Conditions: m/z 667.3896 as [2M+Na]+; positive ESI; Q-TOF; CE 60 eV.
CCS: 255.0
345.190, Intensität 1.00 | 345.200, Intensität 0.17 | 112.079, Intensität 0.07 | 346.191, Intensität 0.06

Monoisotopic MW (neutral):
322.2005
Which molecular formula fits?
C16H26N4O3
What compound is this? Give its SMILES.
C(=O)(CN1CC(OC)CC1CO)Nc1ccnn1C1CCCC1
